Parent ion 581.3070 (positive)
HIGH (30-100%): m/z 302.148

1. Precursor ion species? [2M+Na]+
2. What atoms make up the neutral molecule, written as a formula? C14H21N3O3
3. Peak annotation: 302.148 C14H21N3NaO3+
4. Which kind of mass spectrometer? Bruker timsTOF Pro 2
5. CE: 40 eV
6. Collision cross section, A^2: 240.6
